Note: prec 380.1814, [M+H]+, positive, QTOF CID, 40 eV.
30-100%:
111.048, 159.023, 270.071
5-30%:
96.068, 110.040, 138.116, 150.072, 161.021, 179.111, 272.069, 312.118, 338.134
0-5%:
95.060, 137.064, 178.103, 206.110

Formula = C19H26FN3O2S
Smiles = c1cccc(F)c1N(C1CCCC1)S(=O)(=O)c1c(C)nn(C(C)C)c1C
